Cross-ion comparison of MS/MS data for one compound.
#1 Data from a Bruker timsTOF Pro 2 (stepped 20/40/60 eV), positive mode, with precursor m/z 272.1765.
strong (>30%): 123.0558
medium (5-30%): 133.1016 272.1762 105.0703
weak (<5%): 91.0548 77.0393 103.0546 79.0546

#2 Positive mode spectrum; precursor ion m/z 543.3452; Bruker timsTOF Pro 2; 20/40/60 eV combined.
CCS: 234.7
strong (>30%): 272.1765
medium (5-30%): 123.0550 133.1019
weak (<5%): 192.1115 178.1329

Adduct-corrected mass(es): 271.1692 from 272.1765 as [M+H]+; 271.1690 from 543.3452 as [2M+H]+.
formula: C16H21N3O
fragments: from the [M+H]+ precursor, 133.1016 C10H13+; 123.0558 C6H7N2O+; 105.0703 C8H9+
smiles: CCc1ccc(CCNC(=O)c2cc(C)n(C)n2)cc1
